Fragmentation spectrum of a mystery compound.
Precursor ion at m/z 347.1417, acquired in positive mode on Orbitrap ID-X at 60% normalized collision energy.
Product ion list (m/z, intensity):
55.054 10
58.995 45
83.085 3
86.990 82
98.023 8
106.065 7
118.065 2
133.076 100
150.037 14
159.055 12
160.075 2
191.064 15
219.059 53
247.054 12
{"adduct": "[M+H]+", "formula": "C18H22N2O3S", "smiles": "Cc1ccc(N=C2SC(CC(=O)O)C(=O)N2C2CCCCC2)cc1"}
